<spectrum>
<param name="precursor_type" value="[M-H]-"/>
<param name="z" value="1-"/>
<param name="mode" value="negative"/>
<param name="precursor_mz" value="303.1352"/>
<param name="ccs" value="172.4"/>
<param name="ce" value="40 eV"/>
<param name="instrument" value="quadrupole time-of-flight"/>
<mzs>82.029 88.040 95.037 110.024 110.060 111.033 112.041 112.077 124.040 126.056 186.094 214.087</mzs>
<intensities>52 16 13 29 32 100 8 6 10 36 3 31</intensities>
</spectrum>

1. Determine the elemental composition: C16H20N2O4
2. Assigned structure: CN(CC(=O)O)C(=O)C1CC(=O)N(CCc2ccccc2)C1
3. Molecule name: 2-{N-methyl-1-[5-oxo-1-(2-phenylethyl)pyrrolidin-3-yl]formamido}acetic acid
